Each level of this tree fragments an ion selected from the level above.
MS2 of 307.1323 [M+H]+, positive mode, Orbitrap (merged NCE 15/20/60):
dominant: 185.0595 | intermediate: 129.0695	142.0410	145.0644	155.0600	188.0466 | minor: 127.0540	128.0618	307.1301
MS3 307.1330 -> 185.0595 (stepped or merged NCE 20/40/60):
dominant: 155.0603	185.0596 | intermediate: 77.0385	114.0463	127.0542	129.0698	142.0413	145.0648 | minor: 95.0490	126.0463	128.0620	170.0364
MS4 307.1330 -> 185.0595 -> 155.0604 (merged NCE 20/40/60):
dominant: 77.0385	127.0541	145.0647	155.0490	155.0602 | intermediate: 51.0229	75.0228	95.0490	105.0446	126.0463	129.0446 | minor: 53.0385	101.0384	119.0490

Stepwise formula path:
C20H19O3+ -(C8H10O)-> C12H9O2+
Formula	C20H18O3
Smiles	COc1cc2ccccc2cc1C(=O)Oc1ccc(C)c(C)c1
